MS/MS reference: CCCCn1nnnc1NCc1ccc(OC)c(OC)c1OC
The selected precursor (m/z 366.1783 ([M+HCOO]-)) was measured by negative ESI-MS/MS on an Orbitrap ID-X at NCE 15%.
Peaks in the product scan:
Mz 42.009 Int 56 / Mz 44.998 Int 999 / Mz 320.173 Int 592
